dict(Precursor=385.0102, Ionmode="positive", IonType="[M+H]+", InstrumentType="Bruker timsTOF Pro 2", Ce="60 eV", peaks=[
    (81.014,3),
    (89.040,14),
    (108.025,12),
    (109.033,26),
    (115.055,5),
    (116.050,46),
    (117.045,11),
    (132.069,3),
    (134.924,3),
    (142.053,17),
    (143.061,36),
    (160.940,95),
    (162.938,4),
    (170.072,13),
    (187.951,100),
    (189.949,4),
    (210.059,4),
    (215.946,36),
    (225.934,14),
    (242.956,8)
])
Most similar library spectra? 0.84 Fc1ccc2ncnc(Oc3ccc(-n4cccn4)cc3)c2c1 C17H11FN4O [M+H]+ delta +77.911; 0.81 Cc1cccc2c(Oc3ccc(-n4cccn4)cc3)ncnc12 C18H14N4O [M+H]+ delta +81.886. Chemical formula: C17H10BrFN4O. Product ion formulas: 242.956 C8H5BrFN2O+, 143.061 C9H7N2+, 142.053 C9H6N2+. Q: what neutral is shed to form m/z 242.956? C9H6N2. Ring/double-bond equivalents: 14. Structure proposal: Fc1cc2ncnc(Oc3ccc(-n4cccn4)cc3)c2cc1Br.
